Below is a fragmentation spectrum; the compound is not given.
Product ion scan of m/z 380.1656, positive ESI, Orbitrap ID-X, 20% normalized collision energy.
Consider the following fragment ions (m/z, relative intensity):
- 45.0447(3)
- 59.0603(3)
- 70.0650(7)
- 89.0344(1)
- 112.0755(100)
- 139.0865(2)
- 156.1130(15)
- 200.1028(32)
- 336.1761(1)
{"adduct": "[M+H]+", "formula": "C14H25N3O9", "smiles": "CC1OC(OC2C(O)C(O)C(O)C(O)C2O)C(N)CC1N=C(N)C(=O)O", "name": "Kasuminl", "reported_from": "Streptomyces kasugaensis, Streptomyces celluloflavus"}
